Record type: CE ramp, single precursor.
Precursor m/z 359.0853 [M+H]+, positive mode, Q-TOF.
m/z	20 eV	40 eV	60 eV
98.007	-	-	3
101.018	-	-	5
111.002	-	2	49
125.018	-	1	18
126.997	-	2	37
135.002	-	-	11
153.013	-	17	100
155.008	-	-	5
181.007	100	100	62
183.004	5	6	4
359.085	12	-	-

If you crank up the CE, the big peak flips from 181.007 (C7H5N2O2S+) to 153.013 (C6H5N2OS+).
For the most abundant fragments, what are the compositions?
181.007 C7H5N2O2S+, 153.013 C6H5N2OS+, 135.002 C6H3N2S+, 126.997 C4H3N2OS+, 125.018 C5H5N2S+, 111.002 C4H3N2S+
Formula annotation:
C21H14N2O2S
Any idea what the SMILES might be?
O=C1C2C3c4ccccc4C(c4ccccc43)C2C(=O)N1c1nccs1
